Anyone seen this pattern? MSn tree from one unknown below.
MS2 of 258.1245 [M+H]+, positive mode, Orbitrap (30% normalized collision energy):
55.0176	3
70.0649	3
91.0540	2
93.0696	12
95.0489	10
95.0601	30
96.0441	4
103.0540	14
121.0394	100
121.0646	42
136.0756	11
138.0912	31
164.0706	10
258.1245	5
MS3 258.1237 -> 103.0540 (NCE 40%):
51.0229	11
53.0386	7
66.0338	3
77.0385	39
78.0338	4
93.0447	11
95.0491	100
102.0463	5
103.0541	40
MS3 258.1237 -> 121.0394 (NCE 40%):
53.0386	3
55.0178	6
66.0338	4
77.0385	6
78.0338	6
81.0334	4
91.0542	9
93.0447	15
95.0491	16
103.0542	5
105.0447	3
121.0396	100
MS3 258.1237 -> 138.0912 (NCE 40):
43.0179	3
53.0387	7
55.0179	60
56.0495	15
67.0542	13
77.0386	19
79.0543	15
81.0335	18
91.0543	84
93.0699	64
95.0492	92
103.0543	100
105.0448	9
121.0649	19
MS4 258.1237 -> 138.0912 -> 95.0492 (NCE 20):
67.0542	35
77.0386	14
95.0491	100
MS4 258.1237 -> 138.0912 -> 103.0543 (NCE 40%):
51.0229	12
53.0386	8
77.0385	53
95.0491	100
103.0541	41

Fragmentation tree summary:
C14H16N3O2+ -(C6H9N3O2)-> C8H7+
C14H16N3O2+ -(C8H11NO)-> C6H5N2O+
C14H16N3O2+ -(C6H4N2O)-> C8H12NO+ -(C2H5N)-> C6H7O+
C14H16N3O2+ -(C6H4N2O)-> C8H12NO+ -(H5NO)-> C8H7+
MolecularFormula: C14H15N3O2. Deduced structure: O=C(Nc1ccncc1)N1CCCC1c1ccco1.
